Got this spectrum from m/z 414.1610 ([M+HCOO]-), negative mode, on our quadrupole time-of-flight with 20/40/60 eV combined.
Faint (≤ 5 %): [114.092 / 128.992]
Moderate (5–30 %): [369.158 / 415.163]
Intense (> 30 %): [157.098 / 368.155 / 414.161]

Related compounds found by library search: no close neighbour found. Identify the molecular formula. C18H25ClFN3O2. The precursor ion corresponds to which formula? C19H26ClFN3O4-. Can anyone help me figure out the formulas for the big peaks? 368.155 C18H24ClFN3O2-; 157.098 C7H13N2O2-. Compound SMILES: CN1CCC(NC(=O)NCC2CCC(O)C2)C1c1ccc(Cl)c(F)c1.
